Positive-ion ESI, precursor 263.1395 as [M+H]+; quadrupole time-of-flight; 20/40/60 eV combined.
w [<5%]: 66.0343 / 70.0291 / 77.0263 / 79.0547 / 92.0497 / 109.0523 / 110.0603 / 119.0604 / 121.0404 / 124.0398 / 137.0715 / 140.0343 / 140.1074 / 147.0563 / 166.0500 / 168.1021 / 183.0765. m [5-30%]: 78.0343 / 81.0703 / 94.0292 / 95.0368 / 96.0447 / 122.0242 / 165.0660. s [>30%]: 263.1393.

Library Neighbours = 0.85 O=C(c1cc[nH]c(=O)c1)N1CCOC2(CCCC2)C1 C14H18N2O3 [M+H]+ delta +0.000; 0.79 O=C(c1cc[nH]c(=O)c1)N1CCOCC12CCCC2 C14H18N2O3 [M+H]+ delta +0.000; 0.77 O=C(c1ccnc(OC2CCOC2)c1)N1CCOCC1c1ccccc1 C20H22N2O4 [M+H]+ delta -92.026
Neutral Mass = 262.1317
Formula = C14H18N2O3
Fragments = 165.0660 C8H9N2O2+, 140.1074 C8H14NO+, 122.0242 C6H4NO2+, 96.0447 C5H6NO+, 95.0368 C5H5NO+, 94.0292 C5H4NO+, 81.0703 C6H9+, 78.0343 C5H4N+
Smiles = O=C(c1cc[nH]c(=O)c1)N1CCOC2CCCCC21
Name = 4-(octahydro-2H-1,4-benzoxazine-4-carbonyl)-1,2-dihydropyridin-2-one
